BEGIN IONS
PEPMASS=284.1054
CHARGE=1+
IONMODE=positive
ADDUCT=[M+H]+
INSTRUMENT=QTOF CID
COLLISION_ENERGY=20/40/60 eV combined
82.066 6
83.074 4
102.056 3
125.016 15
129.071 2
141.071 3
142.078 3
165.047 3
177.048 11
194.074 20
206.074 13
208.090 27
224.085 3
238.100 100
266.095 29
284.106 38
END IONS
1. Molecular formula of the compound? C14H18ClNO3
2. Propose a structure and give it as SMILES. c1(CC2(O)CCN(C(=O)COC)C2)cccc(Cl)c1
